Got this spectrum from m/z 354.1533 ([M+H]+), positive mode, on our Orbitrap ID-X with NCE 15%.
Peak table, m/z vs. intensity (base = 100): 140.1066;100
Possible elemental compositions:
C16H18F3N5O (-0.9 ppm), C11H24N5O6P (-1.1 ppm), C18H22ClF2N3 (-2.9 ppm), C15H25F2NO4S (-3.4 ppm), C12H20N9O2P (-4.9 ppm); 27 CHNOPSFCl formulas within 5 ppm
What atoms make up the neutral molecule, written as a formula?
C16H18F3N5O
What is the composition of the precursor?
C16H19F3N5O+
Determine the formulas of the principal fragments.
140.1066 C8H14NO+
SMILES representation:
FC(F)(F)c1ccc(-n2nnnc2CN2CCOC3(CCC3)C2)cc1
